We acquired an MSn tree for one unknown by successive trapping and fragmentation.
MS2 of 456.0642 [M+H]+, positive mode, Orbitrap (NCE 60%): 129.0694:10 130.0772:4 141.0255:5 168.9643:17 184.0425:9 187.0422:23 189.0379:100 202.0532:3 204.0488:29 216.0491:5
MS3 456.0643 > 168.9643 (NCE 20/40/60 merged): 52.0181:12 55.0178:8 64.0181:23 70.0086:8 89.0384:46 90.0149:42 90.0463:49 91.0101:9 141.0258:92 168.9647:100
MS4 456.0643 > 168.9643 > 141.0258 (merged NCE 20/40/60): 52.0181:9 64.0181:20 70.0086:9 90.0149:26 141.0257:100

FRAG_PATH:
C18H18BrF3N5O+ -(C11H12F3N5O)-> C7H6Br+
Question: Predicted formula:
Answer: C18H17BrF3N5O
Question: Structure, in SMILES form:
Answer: FC(F)(F)c1nnc2ccc(NCC3(c4cccc(Br)c4)CCOCC3)nn12
